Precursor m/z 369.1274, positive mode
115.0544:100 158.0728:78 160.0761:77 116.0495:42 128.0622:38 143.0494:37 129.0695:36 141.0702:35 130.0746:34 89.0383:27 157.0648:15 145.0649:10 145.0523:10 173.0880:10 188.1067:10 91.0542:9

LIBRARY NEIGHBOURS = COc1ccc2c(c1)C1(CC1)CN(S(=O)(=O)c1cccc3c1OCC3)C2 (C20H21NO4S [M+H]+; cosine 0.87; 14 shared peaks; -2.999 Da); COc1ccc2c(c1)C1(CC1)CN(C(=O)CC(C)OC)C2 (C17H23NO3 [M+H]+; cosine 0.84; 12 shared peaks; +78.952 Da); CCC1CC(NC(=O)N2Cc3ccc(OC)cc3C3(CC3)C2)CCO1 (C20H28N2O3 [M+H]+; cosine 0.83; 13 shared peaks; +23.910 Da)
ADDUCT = [M+H]+
CANDIDATE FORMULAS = C20H17F5O (+0.5 ppm), C13H25F4O3PS (+0.8 ppm), C17H21FN2O4S (-1.3 ppm), C20H20N2O3S (+1.8 ppm); 115 CHNOPSFCl formulas within 10 ppm
FORMULA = C20H20N2O3S
FRAGMENTS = 160.0761 C10H10NO+, 158.0728 C11H10O+, 128.0622 C10H8+, 116.0495 C8H6N+, 115.0544 C9H7+
SMILES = COc1ccc2c(c1)C1(CC1)CN(S(=O)(=O)c1cccc(C)c1C#N)C2
INSTRUMENT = Bruker timsTOF Pro 2
COLLISION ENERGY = 60 eV
CCS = 182.2
